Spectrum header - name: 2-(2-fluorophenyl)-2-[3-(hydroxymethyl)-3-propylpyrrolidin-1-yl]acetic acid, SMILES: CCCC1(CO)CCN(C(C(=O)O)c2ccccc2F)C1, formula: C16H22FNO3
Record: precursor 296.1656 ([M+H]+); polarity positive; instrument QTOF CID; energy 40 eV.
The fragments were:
MZ	relative abundance	Ion
77.0394	0.10
96.0818	0.20	C6H10N+
97.0456	0.65	C6H6F+
109.0456	0.36	C7H6F+
125.0405	1.00	C7H6FO+
126.1288	0.34	C8H16N+
133.0293	0.07
136.0568	0.09	C8H7FN+
142.1238	0.07	C8H16NO+
144.1395	0.26	C8H18NO+
153.0357	0.28	C8H6FO2+
250.1609	0.80	C15H21FNO+
CCS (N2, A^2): 165.8
